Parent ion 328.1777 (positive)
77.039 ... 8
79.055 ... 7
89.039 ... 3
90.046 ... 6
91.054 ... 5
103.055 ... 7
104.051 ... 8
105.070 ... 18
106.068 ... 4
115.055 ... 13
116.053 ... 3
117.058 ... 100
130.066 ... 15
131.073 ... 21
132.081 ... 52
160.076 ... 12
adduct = [M+H]+
neutral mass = 327.1695
candidate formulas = C11H27Cl2N7 (-0.2 ppm), C14H22FN5O3 (-0.7 ppm), C17H21N5O2 (+2.7 ppm), C13H27ClFN3O3 (-6.3 ppm), C12H19F2N9 (-8.3 ppm); 30 CHNOPSFCl formulas within 10 ppm
formula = C17H21N5O2
smiles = c1cc(C(=O)NCC2CCOC2c2ncn[nH]2)c(C)nc1C1CC1
instrument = Bruker timsTOF Pro 2
collision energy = 60 eV
ccs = 181.9
